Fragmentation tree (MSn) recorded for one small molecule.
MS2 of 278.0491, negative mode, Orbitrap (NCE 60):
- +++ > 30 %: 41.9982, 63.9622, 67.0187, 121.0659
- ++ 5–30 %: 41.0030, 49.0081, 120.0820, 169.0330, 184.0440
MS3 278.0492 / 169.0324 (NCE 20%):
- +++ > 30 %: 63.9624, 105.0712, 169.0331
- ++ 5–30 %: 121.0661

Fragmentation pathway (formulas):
C13H12NO4S-, minus C5H3NO2 gives C8H9O2S-
Precursor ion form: [M-H]-. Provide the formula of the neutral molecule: C13H13NO4S. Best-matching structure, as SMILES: Cc1ccc(S(=O)(=O)NC(=O)c2ccco2)cc1C.
